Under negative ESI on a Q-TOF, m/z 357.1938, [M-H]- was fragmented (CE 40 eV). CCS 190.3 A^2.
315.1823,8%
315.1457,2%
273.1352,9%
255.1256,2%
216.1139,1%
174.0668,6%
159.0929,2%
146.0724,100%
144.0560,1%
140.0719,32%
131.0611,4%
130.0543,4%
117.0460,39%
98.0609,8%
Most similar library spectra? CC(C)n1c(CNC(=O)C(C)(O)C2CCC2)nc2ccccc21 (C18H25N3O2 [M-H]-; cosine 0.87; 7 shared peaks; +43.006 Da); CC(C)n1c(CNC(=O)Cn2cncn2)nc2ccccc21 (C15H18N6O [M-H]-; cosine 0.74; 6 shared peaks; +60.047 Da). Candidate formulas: C19H26N4O3 (+1.6 ppm), C19H34O2S2 (+2.9 ppm), C18H30O7 (+5.4 ppm), C14H24F2N8O (-8.5 ppm); 45 CHNOPSFCl formulas within 10 ppm. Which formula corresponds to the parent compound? C19H26N4O3. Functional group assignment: amide, alcohol, benzene ring, piperidine, imidazole. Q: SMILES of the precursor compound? CC(=O)N1CCCC(O)(C(=O)NCc2nc3ccccc3n2C(C)C)C1.
